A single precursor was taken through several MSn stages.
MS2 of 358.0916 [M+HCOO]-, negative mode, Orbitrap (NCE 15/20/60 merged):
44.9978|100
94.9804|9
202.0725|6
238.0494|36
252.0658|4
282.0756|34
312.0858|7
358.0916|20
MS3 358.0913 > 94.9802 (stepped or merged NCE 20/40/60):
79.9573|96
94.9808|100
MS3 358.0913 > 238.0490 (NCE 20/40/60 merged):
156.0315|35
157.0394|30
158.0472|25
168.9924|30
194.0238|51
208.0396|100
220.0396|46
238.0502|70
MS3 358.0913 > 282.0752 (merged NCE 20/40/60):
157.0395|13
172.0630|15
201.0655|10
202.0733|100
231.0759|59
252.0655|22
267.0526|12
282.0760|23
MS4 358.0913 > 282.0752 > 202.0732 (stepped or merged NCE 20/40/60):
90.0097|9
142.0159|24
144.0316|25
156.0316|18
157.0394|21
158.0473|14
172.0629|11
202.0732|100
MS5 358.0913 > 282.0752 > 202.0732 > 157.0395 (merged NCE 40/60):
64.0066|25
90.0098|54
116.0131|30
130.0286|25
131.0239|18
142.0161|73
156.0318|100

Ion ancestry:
C13H17ClN5O5- -(C2H4O3)-> C11H13ClN5O2- -(C2H5ClO)-> C9H8N5O- -(C2H5O)-> C7H3N5-
Formula	C12H16ClN5O3
Smiles	OCC(O)Cn1cnc(Cl)c2nc(N3CCOCC3)nc1-2
